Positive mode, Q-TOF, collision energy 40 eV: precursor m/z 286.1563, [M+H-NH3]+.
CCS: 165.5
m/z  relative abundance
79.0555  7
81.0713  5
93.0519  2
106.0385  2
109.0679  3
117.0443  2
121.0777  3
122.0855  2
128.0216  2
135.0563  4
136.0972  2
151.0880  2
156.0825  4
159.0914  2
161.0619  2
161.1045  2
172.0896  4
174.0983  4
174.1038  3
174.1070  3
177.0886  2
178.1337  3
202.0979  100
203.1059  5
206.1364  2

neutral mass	302.1743
precursor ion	C16H20N3O2+
fragments	202.0979 C11H12N3O+; 156.0825 C11H10N+; 135.0563 C7H7N2O+; 81.0713 C6H9+; 79.0555 C6H7+
formula	C16H22N4O2
rdbe	8
groups	amide; piperidine; pyrazole; alkyne
smiles	CC(C)(C)C#CC(=O)N1CCCCC1c1[nH]ncc1C(N)=O
